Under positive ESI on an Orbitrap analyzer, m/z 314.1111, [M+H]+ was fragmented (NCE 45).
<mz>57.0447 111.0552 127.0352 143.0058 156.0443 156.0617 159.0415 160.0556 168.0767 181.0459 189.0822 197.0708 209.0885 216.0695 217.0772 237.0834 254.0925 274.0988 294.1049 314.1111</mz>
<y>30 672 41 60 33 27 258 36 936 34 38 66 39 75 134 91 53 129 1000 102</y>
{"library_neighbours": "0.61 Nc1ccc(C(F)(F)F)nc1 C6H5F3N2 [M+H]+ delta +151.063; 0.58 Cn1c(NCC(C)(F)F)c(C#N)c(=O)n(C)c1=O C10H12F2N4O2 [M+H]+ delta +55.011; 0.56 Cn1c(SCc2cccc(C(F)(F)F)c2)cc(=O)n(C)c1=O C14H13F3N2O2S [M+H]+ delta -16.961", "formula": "C14H14F3N3O2", "precursor_ion": "C14H15F3N3O2+", "smiles": "c1(CNc2cc(=O)n(C)c(=O)n2C)cccc(C(F)(F)F)c1"}
